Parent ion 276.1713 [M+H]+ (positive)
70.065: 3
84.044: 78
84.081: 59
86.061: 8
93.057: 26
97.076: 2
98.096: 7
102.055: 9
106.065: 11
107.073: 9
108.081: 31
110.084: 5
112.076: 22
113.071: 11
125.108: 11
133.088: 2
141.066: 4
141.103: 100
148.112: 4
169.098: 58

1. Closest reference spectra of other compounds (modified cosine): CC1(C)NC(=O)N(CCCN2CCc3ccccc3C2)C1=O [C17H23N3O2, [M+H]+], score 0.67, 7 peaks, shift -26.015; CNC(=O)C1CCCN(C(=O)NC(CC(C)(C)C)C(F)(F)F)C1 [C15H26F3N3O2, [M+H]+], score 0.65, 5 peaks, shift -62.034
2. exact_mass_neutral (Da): 275.1634
3. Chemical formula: C15H21N3O2
4. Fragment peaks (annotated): 169.098 C8H13N2O2+, 141.103 C7H13N2O+, 125.108 C7H13N2+, 112.076 C6H10NO+, 108.081 C7H10N+, 93.057 C6H7N+, 84.081 C5H10N+, 84.044 C4H6NO+
5. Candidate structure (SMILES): CC1C(=O)N(CC(C)N(C)c2ccccc2)C(=O)N1C
6. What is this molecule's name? (5S)-1,5-dimethyl-3-{2-[methyl(phenyl)amino]propyl}imidazolidine-2,4-dione
7. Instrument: Bruker timsTOF Pro 2
8. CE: 40 eV
9. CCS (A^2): 162.0
